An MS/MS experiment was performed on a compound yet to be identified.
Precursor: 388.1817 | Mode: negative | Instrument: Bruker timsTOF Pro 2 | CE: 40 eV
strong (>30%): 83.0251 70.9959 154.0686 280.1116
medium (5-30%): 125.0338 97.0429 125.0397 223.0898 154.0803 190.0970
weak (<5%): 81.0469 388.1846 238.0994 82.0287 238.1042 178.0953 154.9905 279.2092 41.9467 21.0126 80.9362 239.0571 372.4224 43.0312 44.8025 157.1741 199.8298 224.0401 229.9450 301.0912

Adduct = [M-H]-
Formula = C19H27N5O2S
Smiles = CC(=O)NC1CN(C(=O)c2sc(C(C)(C)C)nc2C)CC1c1ccnn1C
